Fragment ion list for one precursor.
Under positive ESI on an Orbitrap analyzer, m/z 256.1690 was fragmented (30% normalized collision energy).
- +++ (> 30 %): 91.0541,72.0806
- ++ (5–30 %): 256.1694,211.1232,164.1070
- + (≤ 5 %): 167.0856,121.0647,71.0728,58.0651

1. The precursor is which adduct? [M]+
2. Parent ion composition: C17H22NO+
3. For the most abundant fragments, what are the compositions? 164.1070 C10H14NO+, 91.0541 C7H7+, 72.0806 C4H10N+
4. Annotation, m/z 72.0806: C4H10N+
5. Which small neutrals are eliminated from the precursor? C7H8 (toluene) to 164.1070
6. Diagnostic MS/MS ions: 91.0541 = benzyl/tropylium
7. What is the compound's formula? C17H22NO+
8. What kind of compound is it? Benzenoids > Benzene and substituted derivatives > Phenylmethylamines
9. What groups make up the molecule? quaternary ammonium, benzene ring
10. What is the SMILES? C[N+](C)(CCOc1ccccc1)Cc1ccccc1
11. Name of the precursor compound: Bephenium
